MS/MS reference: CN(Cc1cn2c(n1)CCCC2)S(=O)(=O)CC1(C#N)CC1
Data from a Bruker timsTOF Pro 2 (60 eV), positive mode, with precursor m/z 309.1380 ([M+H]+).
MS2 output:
<peaks>
135.093|100
120.069|14
107.061|13
94.053|12
108.081|7
118.066|6
93.058|4
80.050|4
91.055|4
133.077|3
82.066|3
119.061|3
</peaks>
CCS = 169.8
